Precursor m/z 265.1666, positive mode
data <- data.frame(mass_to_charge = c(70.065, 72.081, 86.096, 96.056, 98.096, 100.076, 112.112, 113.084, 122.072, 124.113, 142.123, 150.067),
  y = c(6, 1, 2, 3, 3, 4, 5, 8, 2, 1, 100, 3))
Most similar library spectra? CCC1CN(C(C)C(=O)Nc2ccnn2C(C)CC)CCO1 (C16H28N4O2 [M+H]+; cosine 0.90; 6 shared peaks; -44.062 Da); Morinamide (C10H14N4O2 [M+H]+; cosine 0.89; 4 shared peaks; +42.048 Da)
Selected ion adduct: [M+H]+
Formula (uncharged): C13H20N4O2
Which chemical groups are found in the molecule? amide; tertiary amine; morpholine; pyrimidine
SMILES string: CCC1CN(C(C)C(=O)Nc2ncccn2)CCO1
Record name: 2-(2-ethylmorpholin-4-yl)-N-(pyrimidin-2-yl)propanamide
Instrument: Bruker timsTOF Pro 2
Energy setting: 40 eV
CCS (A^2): 160.2
